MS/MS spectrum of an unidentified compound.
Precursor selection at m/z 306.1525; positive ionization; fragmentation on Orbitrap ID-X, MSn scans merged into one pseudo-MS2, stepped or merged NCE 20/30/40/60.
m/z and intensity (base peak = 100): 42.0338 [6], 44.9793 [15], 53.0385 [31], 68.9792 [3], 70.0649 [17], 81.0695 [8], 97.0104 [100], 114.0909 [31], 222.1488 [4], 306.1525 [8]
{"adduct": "[M+H]+", "formula": "C17H23NO2S", "smiles": "O=C(C1CC=CCC1)N(Cc1cccs1)C1CCOCC1"}
